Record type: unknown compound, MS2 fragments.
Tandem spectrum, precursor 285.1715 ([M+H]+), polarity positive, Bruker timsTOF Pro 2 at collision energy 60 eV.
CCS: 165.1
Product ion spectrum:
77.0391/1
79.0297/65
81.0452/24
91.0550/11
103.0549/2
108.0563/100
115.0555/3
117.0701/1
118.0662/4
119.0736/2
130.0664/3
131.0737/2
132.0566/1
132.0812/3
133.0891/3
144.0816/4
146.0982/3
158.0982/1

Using [M+H]+, the arithmetic 285.1715 - 1.0073 gives 284.1642 Da for M.
Mass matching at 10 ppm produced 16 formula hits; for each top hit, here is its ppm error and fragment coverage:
C16H20N4O +1.8 ppm, 100%
C13H21FN4O2 -2.2 ppm, 95%
C14H25N2O2P -4.0 ppm, 53%
C9H17FN10 +7.2 ppm, 100%
Fragments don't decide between C16H20N4O and C9H17FN10 here. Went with C16H20N4O (+1.8 ppm, RDBE 9).
Key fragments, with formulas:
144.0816 C10H10N+, loss of C6H11N3O
118.0662 C8H8N+, loss of C8H13N3O
115.0555 C9H7+, loss of C7H14N4O
108.0563 C5H6N3+, loss of C11H15NO
91.0550 C7H7+, loss of C9H14N4O; benzyl/tropylium
81.0452 C4H5N2+, loss of C12H16N2O
79.0297 C4H3N2+, loss of C12H18N2O
Fragment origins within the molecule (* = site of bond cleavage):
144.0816 *CCN(C)C(*)c1ccccc1
118.0662 *C(c1ccccc1)N(*)C
108.0563 *CNc1cnccn1
91.0550 *C(*)c1ccccc1
Conclusion: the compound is c1ccccc1C1C(CNc2cnccn2)OCCN1C, formula C16H20N4O.
